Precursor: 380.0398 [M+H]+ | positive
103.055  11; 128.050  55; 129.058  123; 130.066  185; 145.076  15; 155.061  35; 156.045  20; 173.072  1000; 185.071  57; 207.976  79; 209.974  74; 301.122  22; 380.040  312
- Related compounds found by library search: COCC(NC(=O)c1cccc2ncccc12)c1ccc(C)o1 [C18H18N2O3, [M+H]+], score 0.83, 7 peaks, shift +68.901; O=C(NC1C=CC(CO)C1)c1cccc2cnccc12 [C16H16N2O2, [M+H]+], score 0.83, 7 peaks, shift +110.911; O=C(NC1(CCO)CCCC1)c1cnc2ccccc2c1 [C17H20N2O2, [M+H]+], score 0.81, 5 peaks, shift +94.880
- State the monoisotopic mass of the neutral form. 379.0320
- Which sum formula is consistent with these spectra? C19H14BrN3O
- Best-matching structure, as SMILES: O=C(NCc1cc2cc(Br)ccc2[nH]1)c1ccc2ncccc2c1
- Which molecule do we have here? N-[(5-bromo-1H-indol-2-yl)methyl]quinoline-6-carboxamide
- MS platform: Bruker timsTOF Pro 2
- CE: stepped 20/40/60 eV
- CCS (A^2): 191.8
